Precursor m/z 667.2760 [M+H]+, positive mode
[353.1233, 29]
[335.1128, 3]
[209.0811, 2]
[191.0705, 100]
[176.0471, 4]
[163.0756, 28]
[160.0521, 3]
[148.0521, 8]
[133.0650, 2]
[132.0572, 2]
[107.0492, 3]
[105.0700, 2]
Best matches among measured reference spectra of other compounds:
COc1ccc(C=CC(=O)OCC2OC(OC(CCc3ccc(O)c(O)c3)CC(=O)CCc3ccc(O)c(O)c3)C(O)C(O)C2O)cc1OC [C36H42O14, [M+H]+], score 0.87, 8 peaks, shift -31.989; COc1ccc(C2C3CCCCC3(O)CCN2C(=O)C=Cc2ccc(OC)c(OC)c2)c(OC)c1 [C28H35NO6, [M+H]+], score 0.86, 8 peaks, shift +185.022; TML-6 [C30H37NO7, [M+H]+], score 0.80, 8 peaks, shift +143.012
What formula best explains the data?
C36H42O12
Going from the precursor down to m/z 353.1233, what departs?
C19H22O4
Structural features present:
ester; ketone; phenol; alcohol; methoxy; glycoside; benzene ring
Any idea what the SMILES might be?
COc1ccc(C=CC(=O)OCC2OC(OC(CCc3ccc(O)cc3)CC(=O)CCc3ccc(O)cc3)C(O)C(O)C2O)cc1OC
Which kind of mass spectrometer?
Orbitrap ID-X
CE:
NCE 15/20/60 merged
